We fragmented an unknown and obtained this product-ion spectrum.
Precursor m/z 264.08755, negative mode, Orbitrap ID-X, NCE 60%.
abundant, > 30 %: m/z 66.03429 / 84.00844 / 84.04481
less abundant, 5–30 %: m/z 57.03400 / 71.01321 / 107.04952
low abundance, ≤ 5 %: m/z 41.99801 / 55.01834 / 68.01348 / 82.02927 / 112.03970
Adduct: [M-H]-
Neutral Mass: 265.0950
Precursor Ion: C13H14NO5-
Fragments: 84.04481 C4H6NO-, 84.00844 C3H2NO2-, 66.03429 C4H4N-
Formula: C13H15NO5
Rdbe: 7
Class: Carboxylic acids and derivatives
Groups: carboxylic acid, alcohol, carbamate, benzene ring, pyrrolidine
Smiles: O=C(O)C1CC(O)CN1C(=O)OCc1ccccc1
